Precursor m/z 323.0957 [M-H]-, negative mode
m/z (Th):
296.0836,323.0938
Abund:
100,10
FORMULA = C19H17ClN2O
FRAGMENTS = 296.0836 C18H15ClNO-
GROUPS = amide; nitrile; benzene ring; aryl chloride
SMILES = c1cc(C(=O)Nc2ccc(C3(C#N)CCCC3)cc2)ccc1Cl
INSTRUMENT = Orbitrap ID-X
COLLISION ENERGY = NCE 30
